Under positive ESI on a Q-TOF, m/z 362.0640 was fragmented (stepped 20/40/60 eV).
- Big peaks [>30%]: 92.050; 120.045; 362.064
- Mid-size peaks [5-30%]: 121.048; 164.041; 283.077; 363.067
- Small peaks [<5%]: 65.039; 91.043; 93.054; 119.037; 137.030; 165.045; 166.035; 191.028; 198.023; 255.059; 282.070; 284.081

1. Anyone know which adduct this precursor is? [M+H]+
2. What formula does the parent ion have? C16H16N3O3S2+
3. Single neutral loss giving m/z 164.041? C8H8NO3S
4. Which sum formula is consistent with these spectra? C16H15N3O3S2
5. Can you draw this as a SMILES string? Cc1nc2ccc(NC(=O)c3cccc(NS(C)(=O)=O)c3)cc2s1
